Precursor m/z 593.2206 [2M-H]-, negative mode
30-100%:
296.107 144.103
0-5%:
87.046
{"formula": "C15H20ClNO3", "smiles": "C(C)(C)(NC(=O)Cc1cccc(Cl)c1)C(C)(C)C(=O)O", "instrument": "Bruker timsTOF Pro 2", "collision_energy": "stepped 20/40/60 eV", "ccs": "240.7"}
